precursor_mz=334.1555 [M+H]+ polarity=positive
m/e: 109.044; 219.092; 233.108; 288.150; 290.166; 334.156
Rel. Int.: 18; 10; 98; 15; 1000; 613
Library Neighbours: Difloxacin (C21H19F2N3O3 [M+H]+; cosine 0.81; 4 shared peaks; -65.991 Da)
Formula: C17H20FN3O3
Fragments: 290.166 C16H21FN3O+
Class: Organoheterocyclic compounds > Quinolines and derivatives > Quinoline carboxylic acids
Smiles: CCn1cc(C(=O)O)c(=O)c2cc(F)c(N3CCN(C)CC3)cc21
Name: Pefloxacin
Instrument: Orbitrap ID-X
Collision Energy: 20% (normalized)
